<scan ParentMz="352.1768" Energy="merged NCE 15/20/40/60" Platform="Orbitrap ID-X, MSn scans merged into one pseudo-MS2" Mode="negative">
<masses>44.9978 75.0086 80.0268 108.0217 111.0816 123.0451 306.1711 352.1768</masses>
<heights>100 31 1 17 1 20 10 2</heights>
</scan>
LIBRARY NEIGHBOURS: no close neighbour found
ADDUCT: [M+HCOO]-
NEUTRAL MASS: 307.1784
FORMULA: C17H25NO4
SMILES: O(CC(=O)NCC(O)C1CCCCC1)c1cccc(OC)c1
